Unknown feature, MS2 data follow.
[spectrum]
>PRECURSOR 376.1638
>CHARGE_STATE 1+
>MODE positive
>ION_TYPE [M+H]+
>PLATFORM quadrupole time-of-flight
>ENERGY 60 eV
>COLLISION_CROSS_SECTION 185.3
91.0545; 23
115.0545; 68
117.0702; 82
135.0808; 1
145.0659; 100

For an [M+H]+ ion, the uncharged species has mass 376.1638 - 1.0073 = 375.1565 Da.
Of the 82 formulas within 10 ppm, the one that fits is C20H20F3N3O (+1.8 ppm, RDBE 11).
Can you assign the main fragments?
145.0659 C10H9O+, loss of C10H12F3N3
117.0702 C9H9+, loss of C11H12F3N3O
115.0545 C9H7+, loss of C11H14F3N3O
91.0545 C7H7+, loss of C13H14F3N3O; benzyl/tropylium
Fragmentation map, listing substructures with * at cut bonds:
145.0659 *C(=O)c1ccc2c(c1)CCC2
117.0702 *c1ccc2c(c1)CCC2
115.0545 *c1ccc2c(c1)CCC2
Structure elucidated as O=C(c1ccc2c(c1)CCC2)N1CCN(c2ccc(C(F)(F)F)cn2)CC1; its formula is C20H20F3N3O.
Alternative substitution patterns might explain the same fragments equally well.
